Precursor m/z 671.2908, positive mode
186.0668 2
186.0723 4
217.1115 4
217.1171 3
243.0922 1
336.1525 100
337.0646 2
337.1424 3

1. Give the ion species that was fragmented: [2M+H]+
2. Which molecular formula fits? C20H18FN3O
3. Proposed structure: CN(C(=O)Nc1ccccc1)C(c1ccc(F)cc1)c1cccnc1
4. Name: 3-[(4-fluorophenyl)(pyridin-3-yl)methyl]-3-methyl-1-phenylurea
5. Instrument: Bruker timsTOF Pro 2
6. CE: 40 eV
7. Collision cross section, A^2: 252.9
